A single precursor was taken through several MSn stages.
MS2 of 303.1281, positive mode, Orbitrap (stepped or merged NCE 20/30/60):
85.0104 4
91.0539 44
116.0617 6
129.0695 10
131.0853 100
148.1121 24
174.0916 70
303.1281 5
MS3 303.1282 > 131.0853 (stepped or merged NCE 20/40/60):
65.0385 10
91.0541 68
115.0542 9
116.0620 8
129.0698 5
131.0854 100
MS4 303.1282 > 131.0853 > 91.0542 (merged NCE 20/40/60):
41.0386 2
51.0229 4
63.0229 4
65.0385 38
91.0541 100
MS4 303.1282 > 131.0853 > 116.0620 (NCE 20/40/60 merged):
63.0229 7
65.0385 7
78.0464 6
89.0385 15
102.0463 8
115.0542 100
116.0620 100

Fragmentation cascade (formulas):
C15H19N4OS+ -(C5H8N4OS)-> C10H11+ -(C3H4)-> C7H7+
C15H19N4OS+ -(C5H8N4OS)-> C10H11+ -(CH3)-> C9H8+
{"adduct": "[M+H]+", "formula": "C15H18N4OS", "name": "3-methyl-N-[1-(1,2,3-thiadiazol-4-yl)ethyl]-1,2,3,4-tetrahydroisoquinoline-2-carboxamide", "smiles": "CC(NC(=O)N1Cc2ccccc2CC1C)c1csnn1"}
